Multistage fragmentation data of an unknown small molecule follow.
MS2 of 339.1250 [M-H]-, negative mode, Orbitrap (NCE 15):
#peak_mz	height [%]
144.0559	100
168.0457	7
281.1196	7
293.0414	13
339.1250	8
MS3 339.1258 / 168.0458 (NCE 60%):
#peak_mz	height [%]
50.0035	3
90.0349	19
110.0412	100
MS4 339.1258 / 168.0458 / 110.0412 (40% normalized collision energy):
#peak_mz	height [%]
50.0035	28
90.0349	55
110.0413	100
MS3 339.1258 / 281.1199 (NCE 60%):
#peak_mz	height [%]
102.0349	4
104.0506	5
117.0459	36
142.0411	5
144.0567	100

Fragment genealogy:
C18H16FN4O2-, minus C2H2O2 gives C16H14FN4-
{"formula": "C18H17FN4O2", "smiles": "O=C(COc1ccc(F)cc1)NCCn1cc(-c2ccncc2)cn1"}
